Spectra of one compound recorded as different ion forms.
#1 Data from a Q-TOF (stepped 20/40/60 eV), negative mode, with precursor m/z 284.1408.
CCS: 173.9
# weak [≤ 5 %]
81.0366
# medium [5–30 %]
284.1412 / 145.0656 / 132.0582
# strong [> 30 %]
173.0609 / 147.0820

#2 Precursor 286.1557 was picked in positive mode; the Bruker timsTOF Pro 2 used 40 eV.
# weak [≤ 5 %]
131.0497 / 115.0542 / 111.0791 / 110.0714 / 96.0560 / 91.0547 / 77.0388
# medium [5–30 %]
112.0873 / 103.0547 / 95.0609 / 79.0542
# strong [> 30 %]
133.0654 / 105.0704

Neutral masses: 285.1481 from 284.1408 as [M-H]-; 285.1484 from 286.1557 as [M+H]+.
- Neutral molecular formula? C16H19N3O2
- What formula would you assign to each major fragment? from the [M+H]+ precursor, 133.0654 C9H9O+; 112.0873 C5H10N3+; 105.0704 C8H9+; 103.0547 C8H7+; 79.0542 C6H7+
- Proposed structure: CCn1cc(NC(=O)CC2CCOc3ccccc32)cn1
